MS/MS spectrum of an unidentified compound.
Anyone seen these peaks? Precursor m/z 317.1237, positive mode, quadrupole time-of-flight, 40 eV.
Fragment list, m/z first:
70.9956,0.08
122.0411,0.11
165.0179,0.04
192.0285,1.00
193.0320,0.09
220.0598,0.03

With [M+H]+ as the ion type, we get M = 317.1237 - 1.0073 = 316.1164.
Considering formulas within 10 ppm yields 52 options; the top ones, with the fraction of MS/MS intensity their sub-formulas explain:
C10H16F4N4O3 +1.8 ppm, 93%
C16H17FN4S +2.0 ppm, 100%
C9H25N4O2PS2 +2.4 ppm, 97%
C12H22F2O5S +2.6 ppm, 93%
Rather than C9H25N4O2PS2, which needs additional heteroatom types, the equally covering C16H17FN4S is selected (+2.0 ppm, RDBE 10).
Fragment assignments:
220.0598 C12H11FNS+, loss of C4H7N3
192.0285 C10H7FNS+, loss of C6H11N3
Pieces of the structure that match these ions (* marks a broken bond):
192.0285 *Cc1csc(-c2ccc(F)cc2)n1
Confirmed: Fc1ccc(-c2nc(CNC(C)Cn3cccn3)cs2)cc1 (C16H17FN4S).
